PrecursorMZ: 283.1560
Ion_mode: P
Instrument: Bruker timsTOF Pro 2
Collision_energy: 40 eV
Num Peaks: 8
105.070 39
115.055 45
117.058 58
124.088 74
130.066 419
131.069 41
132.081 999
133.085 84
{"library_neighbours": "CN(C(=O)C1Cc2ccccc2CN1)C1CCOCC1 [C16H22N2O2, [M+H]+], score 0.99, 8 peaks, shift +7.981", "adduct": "[M+H]+", "formula": "C16H18N4O", "fragments": "132.081 C9H10N+, 130.066 C9H8N+, 124.088 C6H10N3+", "groups": "amide, secondary amine, benzene ring, pyrazole", "smiles": "O=C(C1Cc2ccccc2CN1)N1CCc2[nH]ncc2C1"}
